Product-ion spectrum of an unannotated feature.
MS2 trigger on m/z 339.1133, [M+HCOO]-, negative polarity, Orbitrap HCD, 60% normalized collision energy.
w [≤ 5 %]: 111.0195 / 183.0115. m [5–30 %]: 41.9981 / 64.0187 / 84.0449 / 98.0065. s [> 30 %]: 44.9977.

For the [M+HCOO]- case the neutral comes to 339.1133 - 44.9982 = 294.1151 Da.
Neutral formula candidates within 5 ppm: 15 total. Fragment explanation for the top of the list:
C13H18N4O2S +0.2 ppm, 100%
C13H15F5N2 -1.5 ppm, 100%
C8H19ClN8S +3.1 ppm, 100%
C10H16F2N4O4 +3.9 ppm, 100%
C8H13F3N8O -4.6 ppm, 100%
Candidates C13H18N4O2S and C13H15F5N2 share identical fragment coverage; final call C13H18N4O2S (+0.2 ppm, RDBE 7).
Assigned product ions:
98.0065 C4H4NS-, loss of C10H15N3O4
84.0449 C4H6NO-, loss of C10H13N3O3S
64.0187 C4H2N-, loss of C10H17N3O4S
41.9981 CNO-, loss of C13H19N3O3S; cyanate
Bond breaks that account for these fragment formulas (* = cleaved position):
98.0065 *c1ncc(C)s1
84.0449 *c1onc(C)c1*
Structure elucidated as s1c(C)cnc1C(C)NC(=O)Nc1c(C)noc1CC; its formula is C13H18N4O2S.
